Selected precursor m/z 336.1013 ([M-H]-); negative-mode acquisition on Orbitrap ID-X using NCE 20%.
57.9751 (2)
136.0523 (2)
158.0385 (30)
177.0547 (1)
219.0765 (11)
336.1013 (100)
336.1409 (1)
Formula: C15H19N3O4S
Rdbe: 8
Smiles: CCOCc1nnc(NC(=O)Cc2ccc(OC)c(OC)c2)s1
